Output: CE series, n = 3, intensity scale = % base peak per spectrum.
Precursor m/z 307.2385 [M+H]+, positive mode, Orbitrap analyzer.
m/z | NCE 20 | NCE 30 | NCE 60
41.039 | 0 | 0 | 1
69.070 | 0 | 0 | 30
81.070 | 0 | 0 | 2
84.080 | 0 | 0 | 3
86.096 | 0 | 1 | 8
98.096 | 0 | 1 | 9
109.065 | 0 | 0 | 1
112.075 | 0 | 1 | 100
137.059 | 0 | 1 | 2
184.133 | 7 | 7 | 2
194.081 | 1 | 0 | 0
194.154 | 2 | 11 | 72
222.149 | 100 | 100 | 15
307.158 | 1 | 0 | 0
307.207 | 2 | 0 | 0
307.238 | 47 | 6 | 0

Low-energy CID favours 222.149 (C13H20NO2+), whereas high-energy CID favours 112.075 (C6H10NO+).
Q: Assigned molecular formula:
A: C18H30N2O2
Q: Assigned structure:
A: O=C(C1CCC(C(=O)N2CCCCC2)CC1)N1CCCCC1
